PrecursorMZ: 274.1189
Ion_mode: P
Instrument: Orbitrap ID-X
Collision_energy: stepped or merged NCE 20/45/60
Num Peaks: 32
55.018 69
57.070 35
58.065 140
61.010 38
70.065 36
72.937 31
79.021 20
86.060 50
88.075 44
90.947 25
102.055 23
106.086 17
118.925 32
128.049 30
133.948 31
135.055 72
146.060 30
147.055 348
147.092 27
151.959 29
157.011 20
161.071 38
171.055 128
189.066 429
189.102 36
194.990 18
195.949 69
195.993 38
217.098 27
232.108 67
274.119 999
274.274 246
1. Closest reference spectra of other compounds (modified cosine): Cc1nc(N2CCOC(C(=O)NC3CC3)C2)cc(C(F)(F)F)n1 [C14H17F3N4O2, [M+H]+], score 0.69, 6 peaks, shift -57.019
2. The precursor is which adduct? [M+H]+
3. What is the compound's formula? C14H15N3O3
4. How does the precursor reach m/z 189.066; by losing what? C4H7NO
5. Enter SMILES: CC1C(=O)N(c2ccc3c(c2)NC(=O)CC3)C(=O)N1C
